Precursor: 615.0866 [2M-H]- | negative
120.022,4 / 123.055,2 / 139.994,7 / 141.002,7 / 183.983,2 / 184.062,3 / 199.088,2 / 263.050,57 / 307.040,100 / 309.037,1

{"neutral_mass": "308.0467", "formula": "C13H12N2O5S", "precursor_ion": "C26H23N4O10S2-", "fragments": "141.002 C6H5O2S-", "smiles": "Cn1cccc(NS(=O)(=O)c2ccc(C(=O)O)cc2)c1=O", "name": "4-[(1-methyl-2-oxo-1,2-dihydropyridin-3-yl)sulfamoyl]benzoic acid", "instrument": "Bruker timsTOF Pro 2", "collision_energy": "stepped 20/40/60 eV", "ccs": "220.6"}
